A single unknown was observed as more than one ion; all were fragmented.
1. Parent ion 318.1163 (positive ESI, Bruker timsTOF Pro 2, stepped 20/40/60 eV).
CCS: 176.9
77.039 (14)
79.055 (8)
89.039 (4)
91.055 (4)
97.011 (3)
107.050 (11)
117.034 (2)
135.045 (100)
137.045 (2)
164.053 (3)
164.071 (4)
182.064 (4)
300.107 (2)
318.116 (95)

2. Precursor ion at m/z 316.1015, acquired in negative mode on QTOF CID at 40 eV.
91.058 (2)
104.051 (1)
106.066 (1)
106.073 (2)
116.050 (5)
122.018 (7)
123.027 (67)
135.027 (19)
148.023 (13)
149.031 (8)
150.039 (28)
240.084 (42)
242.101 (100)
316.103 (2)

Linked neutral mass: 317.1090 from 318.1163 as [M+H]+; 317.1088 from 316.1015 as [M-H]-
Q: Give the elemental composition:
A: C17H19NO3S
Q: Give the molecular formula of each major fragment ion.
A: from the [M-H]- precursor, 242.101 C15H16NS-, 240.084 C15H14NS-, 150.039 C8H8NS-, 135.027 C8H7S-, 123.027 C7H7S-
Q: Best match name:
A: 3-{[(3S,4R)-3-(hydroxymethyl)-4-(thiophen-3-yl)pyrrolidin-1-yl]methyl}benzoic acid
Q: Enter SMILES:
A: O=C(O)c1cccc(CN2CC(CO)C(c3ccsc3)C2)c1
